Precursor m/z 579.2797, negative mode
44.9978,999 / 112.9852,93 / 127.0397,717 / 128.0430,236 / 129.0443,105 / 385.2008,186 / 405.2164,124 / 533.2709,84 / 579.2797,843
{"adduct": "[M+HCOO]-", "formula": "C29H42O9", "precursor_ion": "C30H43O11-", "fragments": "385.2008 C23H29O5-; 127.0397 C6H7O3-; 44.9978 CHO2-", "np_class": "Terpenoids; Steroids; Cardenolides", "groups": "lactone, aldehyde, alcohol, glycoside, steroid-type tetracycle", "smiles": "CC1OC(OC2CCC3(C=O)C4CCC5(C)C(C6=CC(=O)OC6)CCC5(O)C4CCC3(O)C2)CC(O)C1O", "instrument": "Orbitrap ID-X", "collision_energy": "NCE 20"}
